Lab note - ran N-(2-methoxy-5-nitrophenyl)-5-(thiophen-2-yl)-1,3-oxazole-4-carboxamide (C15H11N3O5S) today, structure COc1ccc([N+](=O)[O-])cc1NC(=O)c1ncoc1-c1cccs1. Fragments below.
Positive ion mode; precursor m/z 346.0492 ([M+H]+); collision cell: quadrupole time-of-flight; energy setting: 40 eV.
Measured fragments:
strong (>30%): 177.996 [C8H4NO2S+] 150.002 [C7H4NOS+] 122.006 [C6H4NS+]
medium (5-30%): 180.047 110.991 94.996
weak (<5%): 123.024 123.001
Collision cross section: 175.9
